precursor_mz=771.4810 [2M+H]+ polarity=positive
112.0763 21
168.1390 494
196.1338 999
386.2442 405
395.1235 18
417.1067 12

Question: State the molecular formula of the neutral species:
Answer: C22H31N3O3
Question: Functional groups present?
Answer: amide, lactam, benzene ring
Question: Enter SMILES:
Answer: CC(C)CC(C(=O)Nc1cccc(CN2CCCC2=O)c1)N1CCCCC1=O
Question: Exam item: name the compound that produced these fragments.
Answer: 4-methyl-2-(2-oxopiperidin-1-yl)-N-{3-[(2-oxopyrrolidin-1-yl)methyl]phenyl}pentanamide
Question: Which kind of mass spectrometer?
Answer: Bruker timsTOF Pro 2
Question: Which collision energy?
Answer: stepped 20/40/60 eV
Question: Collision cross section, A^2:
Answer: 262.4
